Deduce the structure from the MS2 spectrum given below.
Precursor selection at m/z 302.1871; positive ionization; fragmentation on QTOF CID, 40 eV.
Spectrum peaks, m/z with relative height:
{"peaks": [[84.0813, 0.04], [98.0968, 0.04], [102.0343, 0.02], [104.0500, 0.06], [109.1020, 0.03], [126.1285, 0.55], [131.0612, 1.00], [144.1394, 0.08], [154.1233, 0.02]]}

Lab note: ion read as [M+H]+, so M = 302.1871 - 1.0073 = 301.1798 Da.
Got 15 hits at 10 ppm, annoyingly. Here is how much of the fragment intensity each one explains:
C14H24FN3O3 -1.1 ppm, 42%
C17H23N3O2 +2.6 ppm, 100%
C10H20FN9O +7.8 ppm, 45%
Result: C17H23N3O2 explains the most MS/MS signal at +2.6 ppm, RDBE 8.
Consistent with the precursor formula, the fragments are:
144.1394 C8H18NO+, loss of C9H6N2O
131.0612 C8H7N2+, loss of C9H17NO2
126.1285 C8H16N+, loss of C9H8N2O2
109.1020 C8H13+, loss of C9H11N3O2
104.0500 C7H6N+, loss of C10H18N2O2
98.0968 C6H12N+, loss of C11H12N2O2
84.0813 C5H10N+, loss of C12H14N2O2; tetrahydropyridinium (piperidine type)
Explained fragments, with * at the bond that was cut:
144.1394 *N1CCCCC1C(O)CC
131.0612 *CNc1ccc(C#N)cc1
126.1285 *C(CC)C1CCCCN1*
104.0500 *c1ccc(C#N)cc1
It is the C17H23N3O2 compound drawn as CCC(O)C1CCCCN1C(=O)CNc1ccc(C#N)cc1.
